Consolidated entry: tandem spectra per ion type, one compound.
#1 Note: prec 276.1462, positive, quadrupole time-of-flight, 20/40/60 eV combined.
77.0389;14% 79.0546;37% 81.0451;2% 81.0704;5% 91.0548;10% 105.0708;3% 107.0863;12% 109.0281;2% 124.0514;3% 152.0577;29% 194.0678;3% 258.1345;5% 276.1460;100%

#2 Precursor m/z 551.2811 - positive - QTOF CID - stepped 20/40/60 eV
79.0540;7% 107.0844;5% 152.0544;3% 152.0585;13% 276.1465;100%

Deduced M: 275.1389 from 276.1462 as [M+H]+, 275.1369 from 551.2811 as [2M+H]+.
Q: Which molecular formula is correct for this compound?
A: C13H17N5O2
Q: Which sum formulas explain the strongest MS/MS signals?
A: from the [M+H]+ precursor, 152.0577 C5H6N5O+, 107.0863 C8H11+, 91.0548 C7H7+, 79.0546 C6H7+, 77.0389 C6H5+
Q: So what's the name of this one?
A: 3-methyl-6-({5-oxaspiro[3.4]octan-6-yl}methyl)-3H,6H,7H-[1,2,3]triazolo[4,5-d]pyrimidin-7-one
Q: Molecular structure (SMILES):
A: Cn1nnc2c(=O)n(CC3CCC4(CCC4)O3)cnc21
